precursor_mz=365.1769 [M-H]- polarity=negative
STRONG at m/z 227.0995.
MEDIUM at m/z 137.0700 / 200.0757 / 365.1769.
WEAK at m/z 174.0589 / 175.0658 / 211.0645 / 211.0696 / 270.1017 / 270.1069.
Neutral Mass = 366.1856
Formula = C21H23FN4O
Smiles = Cc1ccn(C)c1C(=O)N1CCCCC1c1nc(-c2cccc(F)c2)c[nH]1
Instrument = Bruker timsTOF Pro 2
Collision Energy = 40 eV
Ccs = 191.2
